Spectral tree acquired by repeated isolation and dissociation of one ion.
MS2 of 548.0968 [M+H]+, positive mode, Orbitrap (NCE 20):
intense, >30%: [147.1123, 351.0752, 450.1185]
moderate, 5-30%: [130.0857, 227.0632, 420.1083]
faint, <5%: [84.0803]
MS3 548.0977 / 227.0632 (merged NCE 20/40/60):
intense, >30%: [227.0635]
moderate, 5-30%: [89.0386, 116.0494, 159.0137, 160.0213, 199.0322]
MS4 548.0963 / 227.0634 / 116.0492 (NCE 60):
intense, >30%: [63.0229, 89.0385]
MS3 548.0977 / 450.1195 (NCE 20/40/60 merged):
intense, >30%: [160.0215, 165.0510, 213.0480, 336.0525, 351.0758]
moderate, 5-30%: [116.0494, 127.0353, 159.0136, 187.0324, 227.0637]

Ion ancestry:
C23H21F2N5O5PS+, minus H3O4P gives C23H18F2N5OS+
Q: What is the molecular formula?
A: C23H20F2N5O5PS
Q: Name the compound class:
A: Phenylpropanes
Q: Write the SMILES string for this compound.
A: CC(c1nc(-c2ccc(C#N)cc2)cs1)C(Cn1cncn1)(OCOP(=O)(O)O)c1ccc(F)cc1F
Q: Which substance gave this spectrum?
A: Fosravuconazole
